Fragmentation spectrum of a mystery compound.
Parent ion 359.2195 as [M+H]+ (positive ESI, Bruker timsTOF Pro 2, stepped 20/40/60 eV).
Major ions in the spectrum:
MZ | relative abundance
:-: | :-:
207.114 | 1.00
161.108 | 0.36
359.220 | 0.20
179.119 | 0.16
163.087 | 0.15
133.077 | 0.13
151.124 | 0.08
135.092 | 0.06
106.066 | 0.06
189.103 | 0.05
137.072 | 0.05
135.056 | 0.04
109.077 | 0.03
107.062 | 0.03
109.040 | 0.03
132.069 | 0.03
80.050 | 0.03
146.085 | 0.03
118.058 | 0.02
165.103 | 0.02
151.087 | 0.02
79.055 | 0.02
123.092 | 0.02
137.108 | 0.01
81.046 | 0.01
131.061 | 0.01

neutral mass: 358.2117
precursor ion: C18H27N6O2+
fragments: 207.114 C11H15N2O2+, 179.119 C10H15N2O+, 161.108 C10H13N2+
formula: C18H26N6O2
rdbe: 9
groups: amide; piperidine; pyrazole
smiles: CCn1cc(C(=O)N2CCCC(n3cncn3)C2)c(C2CCOCC2)n1
name: 1-[1-ethyl-3-(oxan-4-yl)-1H-pyrazole-4-carbonyl]-3-(1H-1,2,4-triazol-1-yl)piperidine
